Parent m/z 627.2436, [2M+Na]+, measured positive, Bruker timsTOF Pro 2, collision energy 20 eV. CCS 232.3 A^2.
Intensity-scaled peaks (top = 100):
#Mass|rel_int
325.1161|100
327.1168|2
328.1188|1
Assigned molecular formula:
C16H18N2O4
Ion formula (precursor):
C32H36N4NaO8+
